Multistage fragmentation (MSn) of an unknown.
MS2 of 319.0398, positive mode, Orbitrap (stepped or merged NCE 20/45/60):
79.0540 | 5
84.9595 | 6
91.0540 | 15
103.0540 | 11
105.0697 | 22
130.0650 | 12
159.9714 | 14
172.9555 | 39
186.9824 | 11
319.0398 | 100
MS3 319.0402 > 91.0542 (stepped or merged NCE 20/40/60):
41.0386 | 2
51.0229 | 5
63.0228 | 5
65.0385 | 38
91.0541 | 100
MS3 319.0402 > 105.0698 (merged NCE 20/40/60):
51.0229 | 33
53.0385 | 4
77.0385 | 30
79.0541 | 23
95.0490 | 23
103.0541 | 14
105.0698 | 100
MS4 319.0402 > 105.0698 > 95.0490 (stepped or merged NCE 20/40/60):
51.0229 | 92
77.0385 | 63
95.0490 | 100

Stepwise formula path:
C16H13Cl2N2O+ -(C9H6Cl2N2O)-> C7H7+
C16H13Cl2N2O+ -(C8H4Cl2N2O)-> C8H9+
- Which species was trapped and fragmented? [M+H]+
- Assigned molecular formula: C16H12Cl2N2O
- Which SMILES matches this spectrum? Clc1ccc(-c2nnc(CCc3ccccc3)o2)c(Cl)c1
